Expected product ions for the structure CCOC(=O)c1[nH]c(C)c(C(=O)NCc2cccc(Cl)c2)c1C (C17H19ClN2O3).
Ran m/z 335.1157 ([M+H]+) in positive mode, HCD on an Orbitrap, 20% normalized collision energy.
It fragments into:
307.0844=100 (C15H16ClN2O3+); 289.0741=53 (C15H14ClN2O2+); 168.1019=50 (C9H14NO2+); 335.1156=46 (C17H20ClN2O3+); 194.0811=14 (C10H12NO3+); 122.0600=9 (C7H8NO+); 140.0706=8 (C7H10NO2+); 125.0157=6 (C7H6Cl+); 166.0499=6 (C8H8NO3+); 96.0806=4 (C6H10N+)
